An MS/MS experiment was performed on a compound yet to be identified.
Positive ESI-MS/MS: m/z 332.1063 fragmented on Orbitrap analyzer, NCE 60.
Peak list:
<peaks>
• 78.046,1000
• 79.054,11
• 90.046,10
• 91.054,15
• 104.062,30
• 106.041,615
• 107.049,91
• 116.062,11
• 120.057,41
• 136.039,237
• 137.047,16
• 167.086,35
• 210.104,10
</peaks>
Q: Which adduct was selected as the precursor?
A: [M+H]+
Q: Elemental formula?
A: C16H17N3O3S
Q: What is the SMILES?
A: N=C(N)SCCc1ccc(OCc2ccc([N+](=O)[O-])cc2)cc1
